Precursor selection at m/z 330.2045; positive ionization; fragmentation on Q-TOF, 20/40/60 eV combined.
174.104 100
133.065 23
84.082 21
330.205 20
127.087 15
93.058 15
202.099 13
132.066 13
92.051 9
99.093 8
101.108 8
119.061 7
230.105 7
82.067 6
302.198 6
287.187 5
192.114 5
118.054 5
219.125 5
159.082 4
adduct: [M+H]+
neutral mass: 329.1964
candidate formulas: C16H23N7O (+2.5 ppm), C15H28ClN5O (-3.1 ppm), C20H27NO3 (-5.7 ppm); 23 CHNOPSFCl formulas within 10 ppm
formula: C16H23N7O
smiles: CCC(Nc1nnnn1-c1ccccc1)C(=O)N1CCCC(N)C1
name: 1-(3-aminopiperidin-1-yl)-2-[(1-phenyl-1H-1,2,3,4-tetrazol-5-yl)amino]butan-1-one
